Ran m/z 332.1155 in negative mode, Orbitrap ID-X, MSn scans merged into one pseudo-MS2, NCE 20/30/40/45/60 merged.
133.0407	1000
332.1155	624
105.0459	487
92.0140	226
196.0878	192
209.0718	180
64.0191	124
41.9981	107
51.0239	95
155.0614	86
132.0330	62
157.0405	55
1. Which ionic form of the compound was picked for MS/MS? [M-H]-
2. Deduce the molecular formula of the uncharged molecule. C18H15N5O2
3. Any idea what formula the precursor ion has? C18H14N5O2-
4. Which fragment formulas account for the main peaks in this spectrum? 133.0407 C7H5N2O-; 105.0459 C6H5N2-; 64.0191 C4H2N-; 51.0239 C4H3-; 41.9981 CNO-
5. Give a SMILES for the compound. Cc1ccn(-c2cccc(NC(=O)c3cc(-c4ccoc4)n[nH]3)c2)n1
